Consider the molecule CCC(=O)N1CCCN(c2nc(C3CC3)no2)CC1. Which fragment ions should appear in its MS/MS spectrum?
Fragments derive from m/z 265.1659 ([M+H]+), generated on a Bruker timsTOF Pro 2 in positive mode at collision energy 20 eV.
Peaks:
strong (>30%): 127.0869 209.1401 265.1665
medium (5-30%): 183.1130
weak (<5%): 99.0557
